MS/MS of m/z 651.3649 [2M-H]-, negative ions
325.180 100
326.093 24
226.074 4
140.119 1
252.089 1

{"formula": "C17H22N6O", "precursor_ion": "C34H43N12O2-", "rdbe": "10", "groups": "primary amine, benzene ring, pyrazole, pyrimidine", "smiles": "c1ccccc1-n1ncc2c(=O)[nH]c(NC(CN)CC(C)C)nc21", "instrument": "Bruker timsTOF Pro 2", "collision_energy": "stepped 20/40/60 eV", "ccs": "264.9"}
